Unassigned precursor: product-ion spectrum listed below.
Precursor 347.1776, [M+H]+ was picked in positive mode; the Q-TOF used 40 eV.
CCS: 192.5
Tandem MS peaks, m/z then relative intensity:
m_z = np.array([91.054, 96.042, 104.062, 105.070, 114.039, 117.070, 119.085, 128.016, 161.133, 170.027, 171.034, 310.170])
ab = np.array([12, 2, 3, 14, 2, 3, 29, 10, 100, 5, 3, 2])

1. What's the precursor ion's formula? C19H27N2O2S+
2. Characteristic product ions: 91.054 = benzyl/tropylium
3. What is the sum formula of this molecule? C19H26N2O2S
4. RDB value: 8
5. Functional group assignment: amide, thioether, benzene ring
6. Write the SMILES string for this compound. Cc1cc(CSCC(=O)NC(C)c2ccc(CC(C)C)cc2)on1
